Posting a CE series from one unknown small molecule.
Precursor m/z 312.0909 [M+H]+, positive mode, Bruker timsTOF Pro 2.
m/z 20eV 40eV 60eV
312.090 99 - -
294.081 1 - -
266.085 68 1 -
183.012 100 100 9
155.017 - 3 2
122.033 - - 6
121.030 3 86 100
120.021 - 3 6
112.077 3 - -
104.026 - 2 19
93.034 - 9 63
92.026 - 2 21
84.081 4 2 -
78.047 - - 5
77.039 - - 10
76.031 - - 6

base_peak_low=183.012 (C8H7O3S+); base_peak_high=121.030 (C7H5O2+)
1. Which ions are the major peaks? 266.085 C13H16NO3S+; 183.012 C8H7O3S+; 121.030 C7H5O2+; 104.026 C7H4O+; 93.034 C6H5O+; 92.026 C6H4O+
2. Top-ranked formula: C14H17NO5S
3. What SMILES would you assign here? CC1(C(=O)O)CCN(C(=O)c2ccc(S(C)(=O)=O)cc2)C1
4. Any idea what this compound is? 1-(4-methanesulfonylbenzoyl)-3-methylpyrrolidine-3-carboxylic acid
